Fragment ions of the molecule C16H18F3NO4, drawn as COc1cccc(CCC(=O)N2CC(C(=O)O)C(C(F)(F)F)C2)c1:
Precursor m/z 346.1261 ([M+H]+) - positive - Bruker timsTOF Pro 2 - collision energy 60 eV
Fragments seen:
65.040 2
77.039 33
79.055 21
89.020 3
91.055 58
98.041 7
103.055 23
105.070 43
106.042 7
109.026 6
118.047 2
119.049 2
120.058 10
121.065 100
135.081 19
137.022 12
138.053 34
166.048 13
